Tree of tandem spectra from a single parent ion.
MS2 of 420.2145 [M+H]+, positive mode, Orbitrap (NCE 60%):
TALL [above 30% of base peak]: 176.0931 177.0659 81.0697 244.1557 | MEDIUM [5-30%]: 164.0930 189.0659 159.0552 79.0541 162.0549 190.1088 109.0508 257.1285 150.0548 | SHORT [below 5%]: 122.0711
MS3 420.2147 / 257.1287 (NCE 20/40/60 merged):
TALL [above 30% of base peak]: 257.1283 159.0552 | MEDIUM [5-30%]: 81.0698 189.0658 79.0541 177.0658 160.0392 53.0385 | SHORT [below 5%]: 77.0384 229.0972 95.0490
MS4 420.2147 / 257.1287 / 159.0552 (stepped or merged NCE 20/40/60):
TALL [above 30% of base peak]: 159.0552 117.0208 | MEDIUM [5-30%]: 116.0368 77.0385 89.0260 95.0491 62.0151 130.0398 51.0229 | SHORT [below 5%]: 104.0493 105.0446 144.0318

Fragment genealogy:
C22H26N7O2+, minus C7H9N5 gives C15H17N2O2+, minus C6H10O gives C9H7N2O+
{"formula": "C22H25N7O2", "smiles": "COc1ccc2c(=O)n(CC3CCN(c4c(C)c(C)nc5ncnn45)CC3)cnc2c1"}
